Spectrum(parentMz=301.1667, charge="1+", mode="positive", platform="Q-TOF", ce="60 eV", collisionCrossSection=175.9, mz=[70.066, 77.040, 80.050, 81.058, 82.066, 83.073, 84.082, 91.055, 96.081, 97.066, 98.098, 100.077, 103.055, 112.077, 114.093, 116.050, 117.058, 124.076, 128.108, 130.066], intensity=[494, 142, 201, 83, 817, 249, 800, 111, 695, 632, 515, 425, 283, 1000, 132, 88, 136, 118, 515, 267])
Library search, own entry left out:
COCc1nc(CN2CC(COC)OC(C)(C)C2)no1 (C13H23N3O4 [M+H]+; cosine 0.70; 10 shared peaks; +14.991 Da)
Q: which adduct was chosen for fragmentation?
[M+H]+
What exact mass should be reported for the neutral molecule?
300.1586
Formula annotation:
C16H20N4O2
Which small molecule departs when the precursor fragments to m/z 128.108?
C9H7N3O
Functional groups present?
amide, methoxy, benzene ring, pyrrolidine
Predicted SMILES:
COCC1CCCN1C(=O)Cn1cc(-c2ccccc2)nn1
